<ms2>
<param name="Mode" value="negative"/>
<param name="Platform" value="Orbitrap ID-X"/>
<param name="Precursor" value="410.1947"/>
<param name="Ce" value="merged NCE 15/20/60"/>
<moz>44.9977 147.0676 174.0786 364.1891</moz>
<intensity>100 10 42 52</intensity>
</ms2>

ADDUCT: [M+HCOO]-
FORMULA: C19H23N7O
SMILES: Cc1cc(N2CCN(C(=O)c3ccc(N(C)C)cc3)CC2)nc2nncn12
NAME: N,N-DIMETHYL-4-(4-{5-METHYL-[1,2,4]TRIAZOLO[4,3-A]PYRIMIDIN-7-YL}PIPERAZINE-1-CARBONYL)ANILINE
